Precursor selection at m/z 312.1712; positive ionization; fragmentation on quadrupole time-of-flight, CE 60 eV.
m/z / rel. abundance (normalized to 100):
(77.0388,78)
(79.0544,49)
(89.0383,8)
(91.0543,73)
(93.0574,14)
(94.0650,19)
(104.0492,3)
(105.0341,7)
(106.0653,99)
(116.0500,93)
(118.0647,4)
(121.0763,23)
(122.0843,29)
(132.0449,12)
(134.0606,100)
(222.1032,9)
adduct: [M+H]+
neutral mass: 311.1634
fragments: 134.0606 C8H8NO+; 116.0500 C8H6N+; 106.0653 C7H8N+; 91.0543 C7H7+; 77.0388 C6H5+
diagnostic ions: 77.0388 = phenyl
formula: C18H21N3O2
groups: amide, benzene ring, pyridine
smiles: CCC(=O)N(C)c1ccccc1C(=O)NCc1ccncc1C
